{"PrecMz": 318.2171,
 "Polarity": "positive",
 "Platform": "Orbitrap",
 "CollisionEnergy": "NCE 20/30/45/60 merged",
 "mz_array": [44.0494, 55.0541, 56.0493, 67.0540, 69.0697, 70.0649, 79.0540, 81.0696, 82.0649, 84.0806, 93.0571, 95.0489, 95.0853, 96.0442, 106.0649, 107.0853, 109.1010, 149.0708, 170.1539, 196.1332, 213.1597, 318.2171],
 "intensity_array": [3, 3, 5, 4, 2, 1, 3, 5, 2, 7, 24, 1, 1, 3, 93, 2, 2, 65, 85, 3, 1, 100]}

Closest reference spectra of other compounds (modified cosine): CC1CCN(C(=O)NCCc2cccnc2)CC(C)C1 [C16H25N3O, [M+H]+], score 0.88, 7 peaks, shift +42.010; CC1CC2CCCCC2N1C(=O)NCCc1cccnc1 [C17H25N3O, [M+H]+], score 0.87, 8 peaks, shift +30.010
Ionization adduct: [M+H]+
Possible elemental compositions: C8H25F2N9O2 (-0.3 ppm), C13H28ClN7 (+1.1 ppm), C18H27N3O2 (-1.6 ppm); 6 CHNOPSFCl formulas within 5 ppm
Neutral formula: C18H27N3O2
Peak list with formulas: 170.1539 C10H20NO+, 149.0708 C8H9N2O+, 106.0649 C7H8N+, 93.0571 C6H7N+, 84.0806 C5H10N+
Which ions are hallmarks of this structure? 84.0806 = tetrahydropyridinium (piperidine type)
What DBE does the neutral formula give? 7
Please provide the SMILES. N1(C(=O)NCCc2cccnc2)CCC(C2CCOCC2)CC1
